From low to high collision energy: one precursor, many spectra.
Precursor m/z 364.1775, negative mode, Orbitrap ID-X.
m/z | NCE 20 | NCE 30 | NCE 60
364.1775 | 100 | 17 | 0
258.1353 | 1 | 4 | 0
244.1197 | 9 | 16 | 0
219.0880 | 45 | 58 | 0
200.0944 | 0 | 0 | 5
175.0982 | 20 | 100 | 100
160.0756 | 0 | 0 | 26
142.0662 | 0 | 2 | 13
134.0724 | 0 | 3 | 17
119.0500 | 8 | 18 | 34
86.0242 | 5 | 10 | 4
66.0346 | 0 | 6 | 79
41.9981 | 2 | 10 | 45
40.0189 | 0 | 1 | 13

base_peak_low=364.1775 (C20H22N5O2-); base_peak_high=175.0982 (C9H11N4-)
Q: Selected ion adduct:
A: [M-H]-
Q: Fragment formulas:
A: 244.1197 C12H14N5O-, 175.0982 C9H11N4-, 160.0756 C8H8N4-, 142.0662 C10H8N-, 134.0724 C7H8N3-, 119.0500 C8H7O-, 66.0346 C4H4N-, 41.9981 CNO-
Q: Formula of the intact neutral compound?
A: C20H23N5O2
Q: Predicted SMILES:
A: [nH]1nc(-c2c(C)nn(C)c2C)cc1C(=O)N1CCOC(c2ccccc2)C1
